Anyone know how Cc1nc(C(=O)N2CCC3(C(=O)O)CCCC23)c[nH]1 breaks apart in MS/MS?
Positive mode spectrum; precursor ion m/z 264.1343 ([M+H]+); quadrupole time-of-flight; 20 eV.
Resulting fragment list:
109.040 0.29 = C5H5N2O+;
110.097 0.29 = C7H12N+;
138.092 0.08 = C8H12NO+;
156.102 0.42 = C8H14NO2+;
218.129 0.18 = C12H16N3O+;
246.123 0.13 = C13H16N3O2+;
264.135 1.00 = C13H18N3O3+
CCS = 159.8
